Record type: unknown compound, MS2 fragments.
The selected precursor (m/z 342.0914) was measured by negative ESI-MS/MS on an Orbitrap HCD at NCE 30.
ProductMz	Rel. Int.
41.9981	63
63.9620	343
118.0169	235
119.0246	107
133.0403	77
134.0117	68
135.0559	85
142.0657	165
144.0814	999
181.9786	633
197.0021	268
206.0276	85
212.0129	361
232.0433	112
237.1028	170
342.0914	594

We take [M-H]-, so the intact neutral weighs 342.0914 + 1.0073 = 343.0987 Da.
39 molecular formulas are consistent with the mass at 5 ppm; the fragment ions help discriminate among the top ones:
C17H17N3O3S -1.1 ppm, 100%
C9H19ClFN7O2S -2.0 ppm, 95%
C14H18FN3O4S -4.5 ppm, 95%
The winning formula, C17H17N3O3S, shows a -1.1 ppm deviation and RDBE 11.
Fragments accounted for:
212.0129 C7H6N3O3S-, loss of C10H10
197.0021 C7H5N2O3S-, loss of C10H11N
181.9786 C6H2N2O3S-, loss of C11H14N
144.0814 C10H10N-, loss of C7H6N2O3S
119.0246 C6H3N2O-, loss of C11H13NO2S
118.0169 C6H2N2O-, loss of C11H14NO2S
63.9620 O2S-, loss of C17H16N3O
Suggested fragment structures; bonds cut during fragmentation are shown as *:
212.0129 *NS(=O)(=O)c1cnc2onc(C)c2c1
197.0021 *S(=O)(=O)c1cnc2onc(C)c2c1
181.9786 *c1noc2ncc(S(*)(=O)=O)cc12
144.0814 *NC1CCc2cc(C)ccc21
So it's Cc1ccc2c(c1)CCC2NS(=O)(=O)c1cnc2onc(C)c2c1, which fits C17H17N3O3S.
Stereochemistry: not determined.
